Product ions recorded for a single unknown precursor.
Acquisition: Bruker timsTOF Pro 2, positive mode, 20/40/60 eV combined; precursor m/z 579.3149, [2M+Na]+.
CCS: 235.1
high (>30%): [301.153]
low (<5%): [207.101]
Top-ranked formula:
C15H22N2O3
Structural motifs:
amide; methoxy; pyridine
Identity:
2-ethyl-N-(6-methoxy-2-methylpyridin-3-yl)oxane-3-carboxamide
Putative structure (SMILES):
CCC1OCCCC1C(=O)Nc1ccc(OC)nc1C
